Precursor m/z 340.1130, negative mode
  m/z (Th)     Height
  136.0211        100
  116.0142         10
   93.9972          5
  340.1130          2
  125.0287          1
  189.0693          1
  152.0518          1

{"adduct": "[M-H]-", "candidate_formulas": "C13H22F2NO5P (-0.3 ppm), C15H20FN3O3S (-1.9 ppm), C11H16FN9OS (+5.9 ppm), C14H15N9S (+9.3 ppm), C15H20ClF4NO (+9.7 ppm); 64 CHNOPSFCl formulas within 10 ppm", "formula": "C15H20FN3O3S", "groups": "tertiary amine; sulfonamide; benzene ring; piperidine; aryl fluoride", "smiles": "CS(=O)(=O)NCC1CCN(Cc2nc3ccc(F)cc3o2)CC1", "instrument": "Bruker timsTOF Pro 2", "collision_energy": "40 eV", "ccs": "196.9"}
